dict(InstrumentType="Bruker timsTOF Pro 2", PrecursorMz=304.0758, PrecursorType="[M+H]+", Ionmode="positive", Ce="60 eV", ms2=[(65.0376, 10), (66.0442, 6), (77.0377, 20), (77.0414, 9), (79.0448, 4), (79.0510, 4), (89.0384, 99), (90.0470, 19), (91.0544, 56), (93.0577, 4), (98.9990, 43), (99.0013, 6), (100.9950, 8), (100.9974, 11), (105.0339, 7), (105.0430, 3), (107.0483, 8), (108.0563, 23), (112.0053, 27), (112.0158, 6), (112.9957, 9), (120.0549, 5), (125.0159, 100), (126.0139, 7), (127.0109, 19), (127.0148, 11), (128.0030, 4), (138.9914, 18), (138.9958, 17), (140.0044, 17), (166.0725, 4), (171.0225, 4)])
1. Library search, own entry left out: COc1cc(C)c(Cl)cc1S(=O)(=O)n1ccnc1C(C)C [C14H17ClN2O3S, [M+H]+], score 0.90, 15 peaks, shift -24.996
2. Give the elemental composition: C13H18ClNO3S
3. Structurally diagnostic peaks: 125.0159 = chlorobenzyl, 77.0377 = phenyl
4. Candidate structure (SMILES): COc1cc(C)c(Cl)cc1S(=O)(=O)NC1CCCC1
